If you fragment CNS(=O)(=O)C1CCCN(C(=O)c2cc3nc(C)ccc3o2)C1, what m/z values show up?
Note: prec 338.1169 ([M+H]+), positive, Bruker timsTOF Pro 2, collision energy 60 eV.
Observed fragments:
- above 30% of base peak: 133.053 [C8H7NO+]	134.061 [C8H8NO+]	147.069	160.077	189.067 [C10H9N2O2+]
- 5-30%: 104.050 [C7H6N+]	105.058 [C7H7N+]	146.061	160.040 [C9H6NO2+]	162.056 [C9H8NO2+]	174.092	215.083 [C12H11N2O2+]
CCS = 175.6
